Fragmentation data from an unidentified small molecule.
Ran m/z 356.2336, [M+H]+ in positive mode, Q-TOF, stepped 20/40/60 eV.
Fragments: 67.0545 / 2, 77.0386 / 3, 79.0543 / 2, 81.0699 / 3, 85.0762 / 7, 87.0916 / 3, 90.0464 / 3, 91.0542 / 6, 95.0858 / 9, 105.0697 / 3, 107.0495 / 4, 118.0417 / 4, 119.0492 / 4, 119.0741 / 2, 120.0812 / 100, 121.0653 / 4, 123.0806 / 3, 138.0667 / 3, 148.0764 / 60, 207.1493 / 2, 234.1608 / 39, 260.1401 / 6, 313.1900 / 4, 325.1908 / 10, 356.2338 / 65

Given [M+H]+, one obtains M = 356.2336 - 1.0073 = 355.2263 Da.
Formula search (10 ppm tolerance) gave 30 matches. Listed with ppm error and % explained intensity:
C21H29N3O2 +1.0 ppm, 100%
C16H30ClN7 +3.4 ppm, 100%
C14H26FN9O +5.3 ppm, 100%
C21H29N3O2 or C16H30ClN7? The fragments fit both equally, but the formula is C21H29N3O2 (+1.0 ppm, RDBE 9).
So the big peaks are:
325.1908 C20H25N2O2+, loss of methylamine (CH5N)
234.1608 C13H20N3O+, loss of C8H10O
148.0764 C9H10NO+, loss of C12H20N2O
120.0812 C8H10N+, loss of C13H20N2O2
95.0858 C7H11+, loss of C14H19N3O2
Matched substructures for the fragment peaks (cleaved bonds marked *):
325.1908 *C(=O)c1ccc(CN2CCN(C(=O)CC3CCC4CC34)CC2)cc1
234.1608 *N1CCN(Cc2ccc(C(=O)NC)cc2)CC1
148.0764 *Cc1ccc(C(=O)NC)cc1
95.0858 *CC1CCC2CC12
Hence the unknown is CNC(=O)c1ccc(CN2CCN(C(=O)CC3CCC4CC34)CC2)cc1, corresponding to C21H29N3O2.
